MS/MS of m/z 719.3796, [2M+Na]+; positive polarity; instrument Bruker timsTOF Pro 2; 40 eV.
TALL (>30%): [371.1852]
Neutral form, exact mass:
348.1950
What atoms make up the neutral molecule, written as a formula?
C21H24N4O
Peak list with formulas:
371.1852 C21H24N4NaO+
